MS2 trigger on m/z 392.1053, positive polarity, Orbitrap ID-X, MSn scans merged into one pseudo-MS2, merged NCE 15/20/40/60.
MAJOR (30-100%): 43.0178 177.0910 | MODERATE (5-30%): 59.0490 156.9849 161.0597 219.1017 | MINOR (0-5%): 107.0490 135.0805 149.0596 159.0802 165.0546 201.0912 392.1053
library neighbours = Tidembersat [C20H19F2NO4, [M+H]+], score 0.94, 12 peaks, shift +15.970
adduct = [M+H]+
neutral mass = 391.0987
candidate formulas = C15H18N7O2PS (0.0 ppm), C14H11F6N7 (0.0 ppm), C11H23FN3O7PS (+0.5 ppm), C20H19ClFNO4 (-1.6 ppm); 80 CHNOPSFCl formulas within 5 ppm
formula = C20H19ClFNO4
fragments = 219.1017 C13H15O3+, 177.0910 C11H13O2+, 161.0597 C10H9O2+, 156.9849 C7H3ClFO+, 59.0490 C3H7O+, 43.0178 C2H3O+
smiles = CC(=O)c1ccc2c(c1)C(NC(=O)c1ccc(F)c(Cl)c1)C(O)C(C)(C)O2
name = Tonabersat
